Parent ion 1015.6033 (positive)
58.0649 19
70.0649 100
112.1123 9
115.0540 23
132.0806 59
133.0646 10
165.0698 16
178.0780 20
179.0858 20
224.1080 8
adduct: [M+H]+
formula: C58H78N8O8
smiles: CNC(C)C(=O)NC(C(=O)N1CCCC1C(=O)NC1c2ccccc2CC1OCC#CC#CCOC1Cc2ccccc2C1NC(=O)C1CCCN1C(=O)C(NC(=O)C(C)NC)C1CCCCC1)C1CCCCC1
instrument: Orbitrap ID-X
collision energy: 60% (normalized)
